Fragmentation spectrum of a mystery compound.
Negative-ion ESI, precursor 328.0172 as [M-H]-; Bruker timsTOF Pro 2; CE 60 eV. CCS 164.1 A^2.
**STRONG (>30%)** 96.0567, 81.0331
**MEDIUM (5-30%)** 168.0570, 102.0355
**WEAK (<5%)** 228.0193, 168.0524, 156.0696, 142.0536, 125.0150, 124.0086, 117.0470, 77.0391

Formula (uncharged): C12H12ClN3O4S. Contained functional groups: carboxylic acid; aniline nitrogen; sulfonamide; benzene ring; pyrazole; aryl chloride. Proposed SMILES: Cc1c(Cl)cc(S(=O)(=O)Nc2ccn(C)n2)cc1C(=O)O.
